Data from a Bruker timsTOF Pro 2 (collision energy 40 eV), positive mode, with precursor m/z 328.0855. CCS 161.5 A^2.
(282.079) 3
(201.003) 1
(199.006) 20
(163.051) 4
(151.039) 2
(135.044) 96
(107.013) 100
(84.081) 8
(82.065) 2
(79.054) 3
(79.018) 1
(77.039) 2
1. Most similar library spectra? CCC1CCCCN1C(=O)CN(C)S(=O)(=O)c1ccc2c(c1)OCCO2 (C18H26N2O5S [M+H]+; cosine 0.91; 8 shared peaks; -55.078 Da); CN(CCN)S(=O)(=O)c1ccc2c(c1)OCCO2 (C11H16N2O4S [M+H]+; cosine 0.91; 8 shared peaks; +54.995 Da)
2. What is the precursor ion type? [M+H]+
3. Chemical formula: C14H17NO6S
4. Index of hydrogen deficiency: 7
5. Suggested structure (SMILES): CC1CCC(C(=O)O)N1S(=O)(=O)c1cccc2c1OCCO2
